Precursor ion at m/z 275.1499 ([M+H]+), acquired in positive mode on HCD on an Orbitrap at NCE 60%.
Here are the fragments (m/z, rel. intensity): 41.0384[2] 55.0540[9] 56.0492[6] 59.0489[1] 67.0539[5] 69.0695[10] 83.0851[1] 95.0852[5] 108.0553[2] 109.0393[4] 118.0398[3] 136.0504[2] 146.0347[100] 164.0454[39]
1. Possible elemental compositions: C14H26OS2 (+0.4 ppm), C14H18N4O2 (-1.3 ppm), C9H19ClN8 (+1.8 ppm); 8 CHNOPSFCl formulas within 5 ppm
2. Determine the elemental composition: C14H18N4O2
3. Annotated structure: C(=O)(NC1CCOC(C)(C)C1)c1cnn2cccnc12
